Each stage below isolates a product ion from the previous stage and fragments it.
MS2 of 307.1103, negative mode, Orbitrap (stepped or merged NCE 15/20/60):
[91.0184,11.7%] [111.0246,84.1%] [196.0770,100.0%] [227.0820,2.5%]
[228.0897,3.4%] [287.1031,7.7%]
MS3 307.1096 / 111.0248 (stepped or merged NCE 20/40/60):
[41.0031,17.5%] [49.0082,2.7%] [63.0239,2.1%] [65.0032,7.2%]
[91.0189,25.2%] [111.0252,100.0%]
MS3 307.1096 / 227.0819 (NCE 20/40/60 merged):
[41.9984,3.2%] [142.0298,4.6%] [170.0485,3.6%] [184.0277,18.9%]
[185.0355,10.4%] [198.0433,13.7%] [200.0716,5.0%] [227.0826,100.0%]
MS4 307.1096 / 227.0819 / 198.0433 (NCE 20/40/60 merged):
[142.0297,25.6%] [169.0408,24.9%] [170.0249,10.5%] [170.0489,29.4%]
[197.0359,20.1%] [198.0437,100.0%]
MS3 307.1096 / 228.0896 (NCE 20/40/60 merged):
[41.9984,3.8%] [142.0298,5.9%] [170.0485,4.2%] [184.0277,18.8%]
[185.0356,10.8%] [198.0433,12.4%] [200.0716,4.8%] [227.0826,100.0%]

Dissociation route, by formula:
C15H16FN2O4-, minus C9H12N2O3 gives C6H4FO-
C15H16FN2O4-, minus C2H5FO2 gives C13H11N2O2-, minus C2H5 gives C11H6N2O2-
C15H16FN2O4-, minus C2H4FO2 gives C13H12N2O2-
Adduct: [M-H]-
Formula: C15H17FN2O4
Smiles: CCCN(C(=O)c1c(O)cccc1F)C1CC(=O)N(C)C1=O
